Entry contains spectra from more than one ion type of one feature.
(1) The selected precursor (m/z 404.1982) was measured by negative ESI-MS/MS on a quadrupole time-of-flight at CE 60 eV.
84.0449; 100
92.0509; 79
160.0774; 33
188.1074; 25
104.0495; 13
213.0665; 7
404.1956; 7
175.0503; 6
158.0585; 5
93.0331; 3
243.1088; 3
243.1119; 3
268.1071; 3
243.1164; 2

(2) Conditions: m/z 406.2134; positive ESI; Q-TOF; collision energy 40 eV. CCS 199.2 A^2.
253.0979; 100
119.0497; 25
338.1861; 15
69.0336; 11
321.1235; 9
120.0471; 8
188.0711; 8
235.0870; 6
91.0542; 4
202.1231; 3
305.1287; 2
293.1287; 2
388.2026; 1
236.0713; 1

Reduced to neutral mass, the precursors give 405.2055 from 404.1982 as [M-H]-, 405.2061 from 406.2134 as [M+H]+.
- Which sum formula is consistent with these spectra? C24H27N3O3
- Exercise: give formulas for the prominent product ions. from the [M+H]+ precursor, 338.1861 C20H24N3O2+, 321.1235 C19H17N2O3+, 253.0979 C15H13N2O2+, 119.0497 C8H7O+, 69.0336 C4H5O+
- Candidate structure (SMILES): O=C(NCc1cccc(C(=O)N2CCCCC2)c1)c1cccc(NC(=O)C2CC2)c1
